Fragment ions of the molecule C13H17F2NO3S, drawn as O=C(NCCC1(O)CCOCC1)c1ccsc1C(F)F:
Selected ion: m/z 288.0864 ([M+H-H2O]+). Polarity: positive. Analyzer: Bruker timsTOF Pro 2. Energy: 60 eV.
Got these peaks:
[77.040,23.4], [81.069,9.3] [C6H9+], [91.056,24.2], [112.988,8.4], [132.992,100.0] [C5H3F2S+], [132.996,13.5], [138.001,3.4] [C6H4NOS+], [140.983,7.7], [160.988,12.1] [C6H3F2OS+], [188.019,4.3]
CCS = 164.8
